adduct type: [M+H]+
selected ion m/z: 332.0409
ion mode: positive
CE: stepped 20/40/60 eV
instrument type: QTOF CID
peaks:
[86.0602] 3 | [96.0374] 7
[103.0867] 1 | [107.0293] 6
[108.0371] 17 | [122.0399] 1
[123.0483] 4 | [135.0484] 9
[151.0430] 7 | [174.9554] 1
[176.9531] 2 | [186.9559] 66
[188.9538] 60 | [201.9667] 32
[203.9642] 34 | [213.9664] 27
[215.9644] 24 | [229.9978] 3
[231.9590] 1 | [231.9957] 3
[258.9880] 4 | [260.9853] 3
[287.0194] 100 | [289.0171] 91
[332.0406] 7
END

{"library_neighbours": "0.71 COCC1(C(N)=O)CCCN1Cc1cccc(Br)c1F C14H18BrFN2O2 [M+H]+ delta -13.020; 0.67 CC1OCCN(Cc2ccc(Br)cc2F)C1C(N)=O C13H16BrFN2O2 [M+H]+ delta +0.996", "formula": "C12H15BrFN3O2", "groups": "amide; secondary amine; benzene ring; aryl fluoride; aryl bromide", "smiles": "CN(C)C(=O)CNC(C(N)=O)c1ccc(Br)cc1F"}
